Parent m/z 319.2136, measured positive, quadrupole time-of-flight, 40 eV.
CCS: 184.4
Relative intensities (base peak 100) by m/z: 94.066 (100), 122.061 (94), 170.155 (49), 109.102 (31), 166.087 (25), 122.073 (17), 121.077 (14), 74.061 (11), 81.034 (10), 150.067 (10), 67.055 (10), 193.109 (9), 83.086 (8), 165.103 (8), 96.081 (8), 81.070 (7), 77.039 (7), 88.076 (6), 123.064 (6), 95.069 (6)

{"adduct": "[M+H]+", "precursor_ion": "C17H27N4O2+", "formula": "C17H26N4O2", "groups": "amide; morpholine", "name": "4-(2-cyclohexylmorpholine-4-carbonyl)-4,5,6,7-tetrahydro-1H-1,2,3-benzotriazole", "smiles": "C1CCc2[nH]nnc2C1C(=O)N1CCOC(C2CCCCC2)C1"}
